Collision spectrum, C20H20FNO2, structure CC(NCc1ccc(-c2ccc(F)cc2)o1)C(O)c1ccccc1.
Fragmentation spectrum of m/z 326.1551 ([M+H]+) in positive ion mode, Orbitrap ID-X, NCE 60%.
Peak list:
123.024 <12> | 127.054 <3> (C10H7+) | 145.064 <11> (C10H9O+) | 146.052 <23> (C10H7F+) | 147.060 <16> (C10H8F+) | 175.055 <100> (C11H8FO+)
